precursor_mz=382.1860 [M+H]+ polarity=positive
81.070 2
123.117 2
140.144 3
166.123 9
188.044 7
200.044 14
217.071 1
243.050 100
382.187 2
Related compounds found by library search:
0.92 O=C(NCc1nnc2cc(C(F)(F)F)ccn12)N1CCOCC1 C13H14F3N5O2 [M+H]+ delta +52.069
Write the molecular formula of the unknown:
C18H22F3N5O
What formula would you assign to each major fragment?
243.050 C9H6F3N4O+; 200.044 C8H5F3N3+; 188.044 C7H5F3N3+; 166.123 C10H16NO+
Assigned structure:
O=C(NCc1nnc2ccc(C(F)(F)F)cn12)N1CCCC12CCCCC2
MS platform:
Bruker timsTOF Pro 2
Which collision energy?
40 eV
Collision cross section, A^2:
187.9
